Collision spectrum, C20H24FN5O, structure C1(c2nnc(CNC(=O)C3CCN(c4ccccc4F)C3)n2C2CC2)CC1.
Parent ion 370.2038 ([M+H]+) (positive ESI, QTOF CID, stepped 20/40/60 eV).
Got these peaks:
{"msms": [[122.0411, 13], [150.1039, 5], [162.0726, 5], [162.1035, 25], [164.0878, 29], [179.1301, 38], [192.0832, 3], [370.2043, 100]]}
CCS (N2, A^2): 187.2
